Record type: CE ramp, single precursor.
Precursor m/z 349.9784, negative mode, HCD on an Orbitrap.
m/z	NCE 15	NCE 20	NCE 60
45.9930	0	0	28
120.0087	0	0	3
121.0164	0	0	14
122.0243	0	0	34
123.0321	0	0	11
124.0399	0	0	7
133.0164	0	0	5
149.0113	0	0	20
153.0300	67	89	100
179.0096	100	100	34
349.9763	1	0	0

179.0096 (C7H3N2O4-) rules the low-energy spectrum, and 153.0300 (C6H5N2O3-) rules the high-energy one.
Question: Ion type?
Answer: [M-H]-
Question: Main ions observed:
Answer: 179.0096 C7H3N2O4-, 153.0300 C6H5N2O3-, 149.0113 C7H3NO3-, 123.0321 C6H5NO2-, 122.0243 C6H4NO2-, 121.0164 C6H3NO2-, 45.9930 NO2-
Question: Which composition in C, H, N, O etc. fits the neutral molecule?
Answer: C13H10BrN3O4
Question: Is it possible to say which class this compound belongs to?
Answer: Phenols / Nitrophenols
Question: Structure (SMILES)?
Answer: c1c([N+](=O)[O-])ccc(NC(=O)Nc2ccccc2Br)c1O
